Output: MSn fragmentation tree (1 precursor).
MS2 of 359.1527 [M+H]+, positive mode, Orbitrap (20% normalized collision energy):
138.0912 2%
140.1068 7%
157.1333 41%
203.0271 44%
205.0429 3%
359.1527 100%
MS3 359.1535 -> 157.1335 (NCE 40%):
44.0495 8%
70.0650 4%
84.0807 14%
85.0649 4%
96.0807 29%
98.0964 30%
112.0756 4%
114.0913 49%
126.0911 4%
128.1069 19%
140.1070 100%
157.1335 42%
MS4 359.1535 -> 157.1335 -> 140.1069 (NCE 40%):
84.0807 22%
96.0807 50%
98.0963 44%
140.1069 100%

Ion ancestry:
C18H23N4O2S+ -(C10H6N2OS)-> C8H17N2O+ -(H3N)-> C8H14NO+
Question: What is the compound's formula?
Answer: C18H22N4O2S
Question: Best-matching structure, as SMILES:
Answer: O=C(Cc1csc(-c2ccccn2)n1)NCC1CN2CCCC2CO1
